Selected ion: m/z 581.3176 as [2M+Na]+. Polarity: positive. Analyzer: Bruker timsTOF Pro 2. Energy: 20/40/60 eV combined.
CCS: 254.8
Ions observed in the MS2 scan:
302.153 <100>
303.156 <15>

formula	C16H22FNO2
precursor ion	C32H44F2N2NaO4+
fragments	302.153 C16H22FNNaO2+
